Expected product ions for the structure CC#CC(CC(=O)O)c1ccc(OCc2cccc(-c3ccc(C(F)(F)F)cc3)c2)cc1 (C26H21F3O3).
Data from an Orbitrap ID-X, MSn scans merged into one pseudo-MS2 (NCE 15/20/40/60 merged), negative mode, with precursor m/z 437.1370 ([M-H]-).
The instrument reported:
data = [
    (143.050, 93),
    (157.066, 54),
    (158.074, 71),
    (186.032, 46),
    (201.055, 100),
    (202.063, 32),
    (393.146, 75),
    (437.136, 37)
]
